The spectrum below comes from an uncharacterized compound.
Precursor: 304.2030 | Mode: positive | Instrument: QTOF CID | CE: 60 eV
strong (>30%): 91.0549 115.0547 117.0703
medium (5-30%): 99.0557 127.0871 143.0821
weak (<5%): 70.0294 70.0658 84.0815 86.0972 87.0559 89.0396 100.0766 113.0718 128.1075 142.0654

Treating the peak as [M+H]+ leaves a neutral of 304.2030 - 1.0073 = 303.1957 Da.
Accurate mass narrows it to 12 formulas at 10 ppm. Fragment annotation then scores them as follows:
C17H25N3O2 +3.5 ppm, 97%
C10H22FN9O +8.5 ppm, 31%
C22H25N -9.8 ppm, 86%
m/z 143.0821 cannot arise from C22H25N, but from C17H25N3O2 it is readily C6H11N2O2+.
Fragments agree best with C17H25N3O2, which has 7 rings plus double bonds and a +3.5 ppm error.
Annotated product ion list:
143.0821 C6H11N2O2+, loss of C11H15N
142.0654 C10H8N+, loss of C7H18N2O2
128.1075 C7H14NO+, loss of C10H12N2O
127.0871 C6H11N2O+, loss of C11H15NO
117.0703 C9H9+, loss of C8H17N3O2
115.0547 C9H7+, loss of C8H19N3O2
100.0766 C5H10NO+, loss of C12H16N2O
99.0557 C4H7N2O+, loss of C13H19NO
91.0549 C7H7+, loss of C10H19N3O2; benzyl/tropylium
The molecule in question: 3-({bicyclo[4.2.0]octa-1,3,5-trien-7-yl}methyl)-1-[2-(1,4-oxazepan-4-yl)ethyl]urea (C17H25N3O2), SMILES N1(CCNC(=O)NCC2Cc3ccccc32)CCCOCC1.
